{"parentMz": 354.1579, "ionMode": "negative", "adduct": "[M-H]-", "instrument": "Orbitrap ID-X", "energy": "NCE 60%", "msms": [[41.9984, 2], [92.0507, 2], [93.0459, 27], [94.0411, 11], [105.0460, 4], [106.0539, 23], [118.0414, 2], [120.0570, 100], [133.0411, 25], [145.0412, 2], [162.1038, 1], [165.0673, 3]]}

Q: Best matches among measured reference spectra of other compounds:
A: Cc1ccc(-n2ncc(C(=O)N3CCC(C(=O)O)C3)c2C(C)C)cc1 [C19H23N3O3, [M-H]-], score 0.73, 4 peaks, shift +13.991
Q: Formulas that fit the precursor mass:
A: C18H21N5O3 (+2.1 ppm), C13H22ClN9O (+4.5 ppm), C12H22N9O2P (+5.0 ppm); 23 CHNOPSFCl formulas within 5 ppm
Q: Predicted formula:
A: C18H21N5O3
Q: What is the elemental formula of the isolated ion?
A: C18H20N5O3-
Q: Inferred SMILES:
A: COC(=O)Nc1ccc(NC(=O)C2CCCN(c3cnccn3)C2)cc1
